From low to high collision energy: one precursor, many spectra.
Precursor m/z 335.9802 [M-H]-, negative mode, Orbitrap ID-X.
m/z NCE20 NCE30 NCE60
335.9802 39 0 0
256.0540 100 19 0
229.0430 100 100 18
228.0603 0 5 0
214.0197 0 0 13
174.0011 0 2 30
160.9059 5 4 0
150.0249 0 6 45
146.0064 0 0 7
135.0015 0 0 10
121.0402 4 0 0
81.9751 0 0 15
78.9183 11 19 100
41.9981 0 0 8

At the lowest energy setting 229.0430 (C12H9N2OS-) is the base peak; at the highest, 78.9183 (Br-) is.
What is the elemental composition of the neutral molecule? C13H12BrN3OS. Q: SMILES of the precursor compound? CCC(=NNC(=O)c1cccnc1)c1ccc(Br)s1.
